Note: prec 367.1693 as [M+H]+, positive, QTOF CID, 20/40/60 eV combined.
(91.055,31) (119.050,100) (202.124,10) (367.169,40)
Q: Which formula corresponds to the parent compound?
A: C18H26N2O4S
Q: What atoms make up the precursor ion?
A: C18H27N2O4S+
Q: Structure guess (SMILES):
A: Cc1ccc(C(=O)N2CCC(NS(=O)(=O)CC3CCCO3)CC2)cc1
